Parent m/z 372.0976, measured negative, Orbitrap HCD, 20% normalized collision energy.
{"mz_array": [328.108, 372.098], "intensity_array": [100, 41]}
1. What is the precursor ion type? [M-H]-
2. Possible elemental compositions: C20H18F2NO2P (+1.5 ppm), C13H25ClNO7P (-2.3 ppm), C21H15N3O4 (-3.7 ppm), C11H18F3N5O4S (+4.6 ppm); 60 CHNOPSFCl formulas within 5 ppm
3. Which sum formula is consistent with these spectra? C21H15N3O4
4. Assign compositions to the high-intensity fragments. 328.108 C20H14N3O2-
5. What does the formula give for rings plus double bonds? 16
6. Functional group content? carboxylic acid, phenol, benzene ring
7. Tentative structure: O=C(O)c1ccc(-n2nc(-c3ccccc3O)nc2-c2ccccc2O)cc1
8. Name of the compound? Deferasirox
